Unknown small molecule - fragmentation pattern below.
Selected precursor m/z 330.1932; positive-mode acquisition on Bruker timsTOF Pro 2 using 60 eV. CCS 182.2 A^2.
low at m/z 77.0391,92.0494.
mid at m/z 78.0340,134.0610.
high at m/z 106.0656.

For [M+H]+ the neutral molecule weighs 330.1932 - 1.0073 = 329.1859.
Accurate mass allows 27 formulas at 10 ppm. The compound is C17H23N5O2 (+2.3 ppm, 9 rings plus double bonds).
Major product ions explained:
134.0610 C8H8NO+, loss of C9H16N4O
106.0656 C7H8N+, loss of C10H16N4O2
78.0340 C5H4N+, loss of C12H20N4O2
Substructures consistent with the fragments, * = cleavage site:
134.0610 *C(=O)CCc1ccccn1
106.0656 *CCc1ccccn1
78.0340 *c1ccccn1
Annotation: CCn1c(C2CCN(C(=O)CCc3ccccn3)CC2)n[nH]c1=O, C17H23N5O2
